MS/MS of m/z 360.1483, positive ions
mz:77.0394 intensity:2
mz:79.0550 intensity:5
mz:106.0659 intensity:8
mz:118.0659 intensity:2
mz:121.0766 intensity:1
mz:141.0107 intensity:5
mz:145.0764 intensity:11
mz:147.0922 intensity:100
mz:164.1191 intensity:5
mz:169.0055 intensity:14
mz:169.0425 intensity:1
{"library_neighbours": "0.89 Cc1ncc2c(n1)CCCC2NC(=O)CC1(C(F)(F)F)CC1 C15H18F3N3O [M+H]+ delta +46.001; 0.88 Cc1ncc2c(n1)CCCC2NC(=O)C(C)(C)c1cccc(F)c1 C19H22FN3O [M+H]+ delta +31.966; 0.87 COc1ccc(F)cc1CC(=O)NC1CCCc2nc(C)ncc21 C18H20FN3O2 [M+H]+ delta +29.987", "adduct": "[M+H]+", "formula": "C19H22ClN3O2", "fragments": "169.0055 C8H6ClO2+; 164.1191 C9H14N3+; 147.0922 C9H11N2+; 145.0764 C9H9N2+; 141.0107 C7H6ClO+; 106.0659 C7H8N+", "name": "2-(3-chloro-2-ethoxyphenyl)-N-(2-methyl-5,6,7,8-tetrahydroquinazolin-5-yl)acetamide", "smiles": "CCOc1c(Cl)cccc1CC(=O)NC1CCCc2nc(C)ncc21", "instrument": "Bruker timsTOF Pro 2", "collision_energy": "40 eV", "ccs": "178.6"}
